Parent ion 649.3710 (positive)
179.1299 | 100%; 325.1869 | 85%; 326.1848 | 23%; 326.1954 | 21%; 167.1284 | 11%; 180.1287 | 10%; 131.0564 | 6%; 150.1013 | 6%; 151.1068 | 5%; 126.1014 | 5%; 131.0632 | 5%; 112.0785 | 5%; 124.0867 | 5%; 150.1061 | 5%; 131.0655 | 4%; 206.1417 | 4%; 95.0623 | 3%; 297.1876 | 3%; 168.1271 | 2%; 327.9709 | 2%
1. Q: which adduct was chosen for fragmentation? [2M+H]+
2. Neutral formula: C16H20N8
3. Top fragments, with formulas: 325.1869 C16H21N8+, 179.1299 C9H15N4+, 167.1284 C8H15N4+
4. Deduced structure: n1nnc(CNC2CCc3nc(CC)nn3C2)n1-c1ccccc1
5. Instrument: Bruker timsTOF Pro 2
6. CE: 40 eV
7. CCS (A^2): 249.4
